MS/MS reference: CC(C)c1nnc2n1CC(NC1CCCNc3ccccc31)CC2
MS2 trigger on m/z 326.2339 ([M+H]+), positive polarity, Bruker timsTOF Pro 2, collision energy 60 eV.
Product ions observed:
# Peak m/z	INTENSITY [%]
146.0968	80
131.0731	100
130.0657	78
129.0696	12
118.0655	100
117.0576	49
106.0653	11
91.0549	17
CCS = 178.2
